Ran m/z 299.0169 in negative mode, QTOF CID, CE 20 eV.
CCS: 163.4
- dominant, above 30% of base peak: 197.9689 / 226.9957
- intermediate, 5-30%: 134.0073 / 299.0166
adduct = [M-H]-
neutral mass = 300.0238
formula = C11H12N2O4S2
groups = carboxylic acid, sulfonamide, pyridine, thiophene
smiles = CC(C(=O)O)N(C)S(=O)(=O)c1cnc2ccsc2c1
